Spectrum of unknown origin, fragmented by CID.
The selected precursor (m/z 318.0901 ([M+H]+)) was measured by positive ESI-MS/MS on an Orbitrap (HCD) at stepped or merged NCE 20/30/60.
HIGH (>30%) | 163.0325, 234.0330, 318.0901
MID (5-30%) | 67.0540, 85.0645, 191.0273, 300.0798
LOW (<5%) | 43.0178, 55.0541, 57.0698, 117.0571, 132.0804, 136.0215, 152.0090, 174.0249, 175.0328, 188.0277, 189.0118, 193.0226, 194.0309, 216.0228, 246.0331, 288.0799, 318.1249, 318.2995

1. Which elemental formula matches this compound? C15H15N3O3S
2. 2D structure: n1(CC2CCCO2)c(=O)c2c3cccnc3sc2n(C)c1=O
